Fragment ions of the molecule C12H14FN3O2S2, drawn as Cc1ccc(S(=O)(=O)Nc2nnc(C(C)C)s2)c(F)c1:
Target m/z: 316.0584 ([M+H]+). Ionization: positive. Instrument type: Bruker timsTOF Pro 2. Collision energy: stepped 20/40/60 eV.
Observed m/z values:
s 30-100%: m/z 316.059	109.045
m 5-30%: m/z 173.007	83.029	125.040	143.052	84.068	97.045
w 0-5%: m/z 128.028	137.051	87.026	77.038	206.006	89.039	142.044
Ion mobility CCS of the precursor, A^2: 167.5
